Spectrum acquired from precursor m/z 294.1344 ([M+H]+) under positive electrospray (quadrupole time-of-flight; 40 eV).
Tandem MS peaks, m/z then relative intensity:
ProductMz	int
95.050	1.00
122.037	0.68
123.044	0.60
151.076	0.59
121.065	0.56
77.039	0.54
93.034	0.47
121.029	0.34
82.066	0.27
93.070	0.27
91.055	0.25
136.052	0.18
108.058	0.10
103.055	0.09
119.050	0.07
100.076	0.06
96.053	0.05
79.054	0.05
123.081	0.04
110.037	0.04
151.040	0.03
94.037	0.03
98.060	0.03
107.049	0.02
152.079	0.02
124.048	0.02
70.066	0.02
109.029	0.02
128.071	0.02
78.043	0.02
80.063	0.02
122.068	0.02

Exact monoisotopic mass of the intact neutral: 293.1263. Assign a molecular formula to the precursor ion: C15H20NO5+. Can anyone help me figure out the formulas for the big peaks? 151.076 C9H11O2+; 123.044 C7H7O2+; 122.037 C7H6O2+; 121.065 C8H9O+; 121.029 C7H5O2+; 95.050 C6H7O+; 93.034 C6H5O+; 77.039 C6H5+. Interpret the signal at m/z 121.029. C7H5O2+. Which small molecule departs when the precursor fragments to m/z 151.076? C6H9NO3. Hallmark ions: 77.039 = phenyl. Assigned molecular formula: C15H19NO5. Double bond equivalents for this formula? 7. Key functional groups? carboxylic acid, amide, benzene ring. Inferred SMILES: CCOc1ccccc1OCC(=O)NC1(C(=O)O)CCC1. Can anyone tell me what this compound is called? 1-[2-(2-ethoxyphenoxy)acetamido]cyclobutane-1-carboxylic acid.
